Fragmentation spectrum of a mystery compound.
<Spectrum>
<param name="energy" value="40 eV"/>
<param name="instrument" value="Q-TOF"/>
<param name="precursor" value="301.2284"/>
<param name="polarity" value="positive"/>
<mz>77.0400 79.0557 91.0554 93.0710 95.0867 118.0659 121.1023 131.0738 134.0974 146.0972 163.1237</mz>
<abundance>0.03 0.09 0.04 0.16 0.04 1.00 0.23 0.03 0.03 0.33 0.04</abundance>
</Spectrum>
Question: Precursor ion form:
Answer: [M+H]+
Question: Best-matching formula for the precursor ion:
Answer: C19H29N2O+
Question: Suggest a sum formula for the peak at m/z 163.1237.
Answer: C10H15N2+
Question: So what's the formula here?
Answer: C19H28N2O
Question: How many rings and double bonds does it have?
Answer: 7
Question: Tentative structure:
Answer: O=C(CCC1CCCCC1)NCCC1CNc2ccccc21
